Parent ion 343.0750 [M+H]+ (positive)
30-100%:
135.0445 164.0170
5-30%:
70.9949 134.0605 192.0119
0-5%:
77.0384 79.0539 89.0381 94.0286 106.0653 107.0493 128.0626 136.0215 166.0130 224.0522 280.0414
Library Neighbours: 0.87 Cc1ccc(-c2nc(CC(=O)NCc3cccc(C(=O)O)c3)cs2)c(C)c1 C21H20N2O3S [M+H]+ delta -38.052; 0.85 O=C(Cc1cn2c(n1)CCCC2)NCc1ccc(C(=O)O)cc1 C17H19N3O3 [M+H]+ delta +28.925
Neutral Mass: 342.0674
Formula: C17H14N2O4S
Precursor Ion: C17H15N2O4S+
Smiles: O=C(Cc1csc(-c2ccoc2)n1)NCc1cccc(C(=O)O)c1
Name: 3-({2-[2-(furan-3-yl)-1,3-thiazol-4-yl]acetamido}methyl)benzoic acid
Instrument: Bruker timsTOF Pro 2
Collision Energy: 40 eV
Ccs: 176.6
